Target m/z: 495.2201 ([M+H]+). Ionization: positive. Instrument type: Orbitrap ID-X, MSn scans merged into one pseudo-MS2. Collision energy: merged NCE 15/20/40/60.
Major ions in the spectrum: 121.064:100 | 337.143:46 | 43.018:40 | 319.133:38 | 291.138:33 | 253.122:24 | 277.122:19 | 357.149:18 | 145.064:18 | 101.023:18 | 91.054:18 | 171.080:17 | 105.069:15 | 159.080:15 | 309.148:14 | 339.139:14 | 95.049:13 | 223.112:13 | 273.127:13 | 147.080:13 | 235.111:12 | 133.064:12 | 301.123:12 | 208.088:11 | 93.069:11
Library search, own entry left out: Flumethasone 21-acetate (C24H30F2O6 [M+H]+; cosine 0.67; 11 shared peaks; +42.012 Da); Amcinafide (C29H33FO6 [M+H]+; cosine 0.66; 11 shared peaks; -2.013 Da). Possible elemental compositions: C15H28F6N10S (+1.0 ppm), C17H34F3N4O7P (+2.2 ppm), C26H32F2O7 (+2.5 ppm), C20H39ClF3N2O2PS (+3.6 ppm); 147 CHNOPSFCl formulas within 5 ppm. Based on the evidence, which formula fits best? C26H32F2O7. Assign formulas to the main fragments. 253.122 C17H17O2+; 121.064 C8H9O+; 43.018 C2H3O+. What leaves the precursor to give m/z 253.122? C9H16F2O5. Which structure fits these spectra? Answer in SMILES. CC(=O)OCC(=O)C12OC(C)(C)OC1CC1C3CC(F)C4=CC(=O)C=CC4(C)C3(F)C(O)CC12C. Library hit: fluocinonide.
